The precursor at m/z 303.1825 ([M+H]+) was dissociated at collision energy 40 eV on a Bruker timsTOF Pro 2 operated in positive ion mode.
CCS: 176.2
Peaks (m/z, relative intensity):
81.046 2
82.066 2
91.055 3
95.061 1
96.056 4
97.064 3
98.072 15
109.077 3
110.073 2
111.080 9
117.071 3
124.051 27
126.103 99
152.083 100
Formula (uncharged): C16H22N4O2. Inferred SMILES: CCc1cc(NC(=O)NC(CO)Cc2ccccc2)n(C)n1.
